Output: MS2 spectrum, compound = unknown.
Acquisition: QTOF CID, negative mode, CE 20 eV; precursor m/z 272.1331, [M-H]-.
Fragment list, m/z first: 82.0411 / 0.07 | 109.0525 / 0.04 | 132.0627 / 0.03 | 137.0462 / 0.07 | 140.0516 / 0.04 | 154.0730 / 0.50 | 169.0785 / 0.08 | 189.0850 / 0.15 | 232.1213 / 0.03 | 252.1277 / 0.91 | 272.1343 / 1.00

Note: [M-H]- assumed; M = 272.1331 + 1.0073 = 273.1404 Da.
9 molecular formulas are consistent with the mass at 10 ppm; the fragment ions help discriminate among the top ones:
C11H17F2N5O +1.0 ppm, 97%
C9H22F2N3O2P -5.1 ppm, 77%
C10H21F2NO5 +5.8 ppm, 79%
The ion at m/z 189.0850 discriminates the candidates: C11H17F2N5O gives C8H11F2N2O-, while C10H21F2NO5 offers no subformula.
The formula C11H17F2N5O best accounts for the observed fragments, at +1.0 ppm and RDBE 5.
Sub-formulas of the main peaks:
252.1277 C11H15FN5O-, loss of hydrogen fluoride (FH)
189.0850 C8H11F2N2O-, loss of C3H5N3
169.0785 C8H10FN2O-, loss of C3H6FN3
154.0730 C5H8N5O-, loss of C6H8F2
137.0462 C5H5N4O-, loss of C6H11F2N
109.0525 C4H5N4-, loss of C7H11F2NO
82.0411 C3H4N3-, loss of C8H12F2N2O
Each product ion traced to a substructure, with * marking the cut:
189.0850 *CNC(=O)NC1CCC(F)(F)CC1
154.0730 *NC(=O)NCc1cnnn1C
137.0462 *C(=O)NCc1cnnn1C
109.0525 *NCc1cnnn1C
Annotation: N(C(=O)NCc1cnnn1C)C1CCC(F)(F)CC1, C11H17F2N5O
